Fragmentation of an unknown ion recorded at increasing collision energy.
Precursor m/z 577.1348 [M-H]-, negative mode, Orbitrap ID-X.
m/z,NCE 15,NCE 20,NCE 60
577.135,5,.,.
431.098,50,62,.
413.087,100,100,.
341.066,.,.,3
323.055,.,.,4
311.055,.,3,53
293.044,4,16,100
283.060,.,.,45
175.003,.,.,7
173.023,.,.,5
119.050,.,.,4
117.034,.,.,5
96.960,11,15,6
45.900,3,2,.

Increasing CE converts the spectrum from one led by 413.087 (C21H17O9-) to one led by 293.044 (C17H9O5-).
1. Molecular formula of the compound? C30H26O12
2. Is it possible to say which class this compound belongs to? Phenylpropanoids and polyketides / Flavonoids
3. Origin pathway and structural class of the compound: Shikimates and Phenylpropanoids > Flavonoids
4. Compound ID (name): Vitexin 2''-O-p-coumarate
5. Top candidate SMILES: O=C(C=Cc1ccc(O)cc1)OC1C(c2c(O)cc(O)c3c(=O)cc(-c4ccc(O)cc4)oc23)OC(CO)C(O)C1O
6. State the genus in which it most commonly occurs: Trigonella
